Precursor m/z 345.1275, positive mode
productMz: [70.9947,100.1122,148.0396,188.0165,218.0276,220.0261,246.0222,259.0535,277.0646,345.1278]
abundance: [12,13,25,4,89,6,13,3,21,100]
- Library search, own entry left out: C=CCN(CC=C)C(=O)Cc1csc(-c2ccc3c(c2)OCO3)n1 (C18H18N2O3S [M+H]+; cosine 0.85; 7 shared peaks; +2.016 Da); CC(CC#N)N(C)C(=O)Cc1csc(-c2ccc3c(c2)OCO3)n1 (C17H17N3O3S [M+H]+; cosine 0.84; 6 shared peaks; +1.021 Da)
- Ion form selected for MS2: [M+H]+
- Monoisotopic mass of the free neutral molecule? 344.1195
- Possible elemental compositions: C10H19ClF6N4 (-0.1 ppm), C18H20N2O3S (+2.2 ppm), C15H16N6O4 (-8.9 ppm); 81 CHNOPSFCl formulas within 10 ppm
- Which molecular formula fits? C18H20N2O3S
- State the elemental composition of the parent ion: C18H21N2O3S+
- Annotate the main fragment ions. 277.0646 C13H13N2O3S+, 246.0222 C12H8NO3S+, 218.0276 C11H8NO2S+, 188.0165 C10H6NOS+, 100.1122 C6H14N+
- 2D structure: CN(C(=O)Cc1csc(-c2ccc3c(c2)OCO3)n1)C1CCCC1
- Instrument: Bruker timsTOF Pro 2
- Which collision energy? stepped 20/40/60 eV
- CCS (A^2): 185.2
